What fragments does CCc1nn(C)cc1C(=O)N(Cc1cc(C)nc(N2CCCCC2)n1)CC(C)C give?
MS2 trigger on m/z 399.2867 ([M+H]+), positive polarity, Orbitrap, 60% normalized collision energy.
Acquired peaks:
peak_list <- data.frame(m_z = c(82.0286, 109.0759, 137.0709, 205.1449, 219.1606, 262.2146),
  intensity = c(29, 83, 999, 725, 344, 66),
  ion = c(NA, "C6H9N2+", "C7H9N2O+", "C11H17N4+", "C12H19N4+", NA))
